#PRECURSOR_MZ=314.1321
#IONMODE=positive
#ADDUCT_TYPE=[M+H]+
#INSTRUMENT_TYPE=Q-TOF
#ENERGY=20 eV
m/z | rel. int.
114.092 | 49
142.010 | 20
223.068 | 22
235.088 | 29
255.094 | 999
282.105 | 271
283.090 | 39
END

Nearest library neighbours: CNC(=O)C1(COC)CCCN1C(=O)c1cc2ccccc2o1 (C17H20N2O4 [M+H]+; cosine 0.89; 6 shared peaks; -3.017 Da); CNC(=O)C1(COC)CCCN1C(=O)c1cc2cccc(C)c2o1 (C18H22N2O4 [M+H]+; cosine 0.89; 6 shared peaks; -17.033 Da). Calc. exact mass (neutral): 313.1238. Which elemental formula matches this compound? C14H17F2N3O3. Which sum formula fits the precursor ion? C14H18F2N3O3+. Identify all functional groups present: amide, methoxy, pyridine, pyrrolidine, aryl fluoride. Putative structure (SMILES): N1(C(=O)c2ncc(F)cc2F)CCCC1(COC)C(=O)NC. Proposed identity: 1-(3,5-difluoropyridine-2-carbonyl)-2-(methoxymethyl)-N-methylpyrrolidine-2-carboxamide.
